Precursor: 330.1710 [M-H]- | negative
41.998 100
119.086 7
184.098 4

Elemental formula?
C19H25NO4
Which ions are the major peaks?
184.098 C9H14NO3-; 119.086 C9H11-; 41.998 CNO-
Resolved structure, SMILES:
O1CCC(NC(=O)Cc2ccccc2CC)CC12CC(C(=O)O)C2
Instrument:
Orbitrap ID-X
Energy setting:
60% (normalized)
